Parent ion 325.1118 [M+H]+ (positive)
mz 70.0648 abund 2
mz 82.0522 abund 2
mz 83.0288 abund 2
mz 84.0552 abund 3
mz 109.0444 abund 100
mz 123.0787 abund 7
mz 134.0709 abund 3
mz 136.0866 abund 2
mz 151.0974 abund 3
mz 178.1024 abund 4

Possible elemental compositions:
C15H18FN2O3P (+1.9 ppm), C13H19ClF2N2O3 (-2.2 ppm), C14H17FN4O2S (-3.4 ppm), C12H11F3N8 (-4.2 ppm); 32 CHNOPSFCl formulas within 5 ppm
Neutral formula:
C14H17FN4O2S
Which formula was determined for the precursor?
C14H18FN4O2S+
Give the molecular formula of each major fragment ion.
151.0974 C7H11N4+, 123.0787 C6H9N3+, 109.0444 C7H6F+, 84.0552 C3H6N3+
To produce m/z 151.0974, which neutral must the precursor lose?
C7H7FO2S
List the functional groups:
sulfonamide, benzene ring, pyrrolidine, aryl fluoride
Enter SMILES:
c1(C)nc(C2CCCN2S(=O)(=O)Cc2cccc(F)c2)n[nH]1
Chemical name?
3-{1-[(3-FLUOROPHENYL)METHANESULFONYL]PYRROLIDIN-2-YL}-5-METHYL-4H-1,2,4-TRIAZOLE
Instrument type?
Orbitrap ID-X
Which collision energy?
NCE 60%
